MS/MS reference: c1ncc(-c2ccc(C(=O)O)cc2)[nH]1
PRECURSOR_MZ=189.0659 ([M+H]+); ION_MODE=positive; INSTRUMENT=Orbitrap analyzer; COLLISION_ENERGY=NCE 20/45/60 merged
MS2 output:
strong (>30%): 91.054 118.065 189.066 [C10H9N2O2+]
medium (5-30%): 116.049 117.057 143.060 [C9H7N2+] 145.076 [C9H9N2+]
weak (<5%): 89.038 [C7H5+] 95.049 [C6H7O+] 134.060 171.055 [C10H7N2O+]
